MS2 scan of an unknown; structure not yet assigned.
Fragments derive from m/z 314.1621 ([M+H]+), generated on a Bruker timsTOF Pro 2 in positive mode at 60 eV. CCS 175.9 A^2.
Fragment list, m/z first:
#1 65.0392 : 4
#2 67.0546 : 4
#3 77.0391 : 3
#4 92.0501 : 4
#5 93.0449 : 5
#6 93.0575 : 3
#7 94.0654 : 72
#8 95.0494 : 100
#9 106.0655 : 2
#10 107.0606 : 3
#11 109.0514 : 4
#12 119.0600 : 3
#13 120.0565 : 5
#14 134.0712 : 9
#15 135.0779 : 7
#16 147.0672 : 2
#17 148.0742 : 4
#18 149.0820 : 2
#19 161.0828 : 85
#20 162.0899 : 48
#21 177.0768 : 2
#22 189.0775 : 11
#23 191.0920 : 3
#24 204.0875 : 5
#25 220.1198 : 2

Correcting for [M+H]+, the parent compound comes out at 314.1621 - 1.0073 = 313.1548 Da.
Elemental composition C16H19N5O2 (+3.0 ppm, RDBE 10), picked from 27 formulas within 10 ppm.
Annotated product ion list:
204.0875 C9H10N5O+, loss of C7H10O
189.0775 C9H9N4O+, loss of C7H11NO
161.0828 C8H9N4+, loss of C8H11NO2
95.0494 C6H7O+, loss of C10H13N5O
94.0654 C6H8N+, loss of C10H12N4O2
Bond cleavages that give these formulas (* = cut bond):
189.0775 *C(=O)Cc1c(C)nc2ncnn2c1C
161.0828 *Cc1c(C)nc2ncnn2c1C
95.0494 *Cc1ccc(C)o1
The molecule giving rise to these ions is C(c1ccc(C)o1)N(C)C(=O)Cc1c(C)nc2ncnn2c1C (C16H19N5O2).
